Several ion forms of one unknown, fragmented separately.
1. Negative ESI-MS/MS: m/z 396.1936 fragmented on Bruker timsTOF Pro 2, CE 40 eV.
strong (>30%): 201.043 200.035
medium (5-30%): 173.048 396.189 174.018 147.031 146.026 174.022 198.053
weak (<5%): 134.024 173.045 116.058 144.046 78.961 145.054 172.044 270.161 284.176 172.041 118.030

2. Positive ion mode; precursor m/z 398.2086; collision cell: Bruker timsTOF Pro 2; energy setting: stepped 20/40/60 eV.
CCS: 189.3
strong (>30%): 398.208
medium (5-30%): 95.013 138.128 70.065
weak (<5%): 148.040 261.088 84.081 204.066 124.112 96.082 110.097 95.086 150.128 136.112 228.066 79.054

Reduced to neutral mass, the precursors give 397.2009 from 396.1936 as [M-H]-, 397.2013 from 398.2086 as [M+H]+.
1. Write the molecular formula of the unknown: C22H27N3O4
2. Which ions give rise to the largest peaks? from the [M-H]- precursor, 201.043 C11H7NO3-, 200.035 C11H6NO3-, 174.018 C9H4NO3-, 173.048 C10H7NO2-, 147.031 C8H5NO2-
3. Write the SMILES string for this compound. O=C(Nc1cccc(OCC(=O)N2CCCC3CNCCCC32)c1)c1ccco1
